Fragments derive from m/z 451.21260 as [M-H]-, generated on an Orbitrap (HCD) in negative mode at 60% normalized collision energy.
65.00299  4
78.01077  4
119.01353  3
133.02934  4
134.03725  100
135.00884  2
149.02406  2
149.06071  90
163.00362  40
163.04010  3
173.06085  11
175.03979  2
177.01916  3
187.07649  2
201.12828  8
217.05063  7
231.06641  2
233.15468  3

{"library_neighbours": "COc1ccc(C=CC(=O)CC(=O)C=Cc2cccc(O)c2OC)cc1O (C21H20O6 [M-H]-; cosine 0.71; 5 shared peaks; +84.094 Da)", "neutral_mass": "452.2199", "formula": "C27H32O6", "np_class": "Shikimates and Phenylpropanoids / Flavonoids", "smiles": "C=C(C)C(CC=C(C)C)Cc1c(O)cc(OC)c2c1OC(c1ccc(O)cc1OC)CC2=O", "name": "(2S)-2'-methoxykurarinone", "reported_from": "Sophora flavescens, Megaselia flavescens"}
